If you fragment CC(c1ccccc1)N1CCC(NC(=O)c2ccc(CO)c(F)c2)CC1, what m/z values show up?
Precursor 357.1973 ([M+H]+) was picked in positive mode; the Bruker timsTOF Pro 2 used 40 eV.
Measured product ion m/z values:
M/Z;Int.;ion
77.0387;5;C6H5+
79.0543;6;C6H7+
84.0809;19;C5H10N+
103.0544;5;C8H7+
105.0702;100;C8H9+
153.0354;16;C8H6FO2+
236.1087;3;C13H15FNO2+
253.1353;6;C13H18FN2O2+
